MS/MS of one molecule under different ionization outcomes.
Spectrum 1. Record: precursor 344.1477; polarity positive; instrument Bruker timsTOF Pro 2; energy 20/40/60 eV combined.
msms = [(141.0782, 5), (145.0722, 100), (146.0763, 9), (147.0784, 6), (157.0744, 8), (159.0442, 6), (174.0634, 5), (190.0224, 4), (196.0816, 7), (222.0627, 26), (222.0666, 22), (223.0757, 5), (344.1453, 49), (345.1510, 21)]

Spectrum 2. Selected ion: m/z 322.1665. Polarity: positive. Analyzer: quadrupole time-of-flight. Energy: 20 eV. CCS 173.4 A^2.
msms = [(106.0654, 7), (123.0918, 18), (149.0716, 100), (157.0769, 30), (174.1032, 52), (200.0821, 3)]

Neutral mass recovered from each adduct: 321.1585 from 344.1477 as [M+Na]+, 321.1592 from 322.1665 as [M+H]+.
- Formula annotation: C18H19N5O
- Which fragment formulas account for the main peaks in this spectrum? from the [M+Na]+ precursor, 222.0627 C11H9N3NaO+; 196.0816 C10H11N3Na+; 174.0634 C7H9N3NaO+; 145.0722 C7H10N2Na+
- Write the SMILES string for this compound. Cc1cccnc1CNC(=O)NCc1ccccc1-n1cccn1
